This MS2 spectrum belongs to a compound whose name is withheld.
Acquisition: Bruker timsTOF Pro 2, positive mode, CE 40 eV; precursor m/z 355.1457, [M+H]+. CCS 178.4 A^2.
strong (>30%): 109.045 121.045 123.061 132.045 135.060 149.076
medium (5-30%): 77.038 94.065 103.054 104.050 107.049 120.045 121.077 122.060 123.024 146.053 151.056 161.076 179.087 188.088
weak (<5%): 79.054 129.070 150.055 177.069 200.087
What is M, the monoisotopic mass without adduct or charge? 354.1380
What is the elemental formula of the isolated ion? C20H20FN2O3+
For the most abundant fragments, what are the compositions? 149.076 C10H10F+, 135.060 C9H8F+, 123.061 C8H8F+, 121.045 C8H6F+, 109.045 C7H6F+
Identify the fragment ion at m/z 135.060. C9H8F+
What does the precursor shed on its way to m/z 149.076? C10H10N2O3
MolecularFormula: C20H19FN2O3
Which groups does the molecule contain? benzene ring, aryl fluoride
Connectivity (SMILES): Fc1ccc(C2(c3nc(COc4ccccc4)no3)CCOCC2)cc1
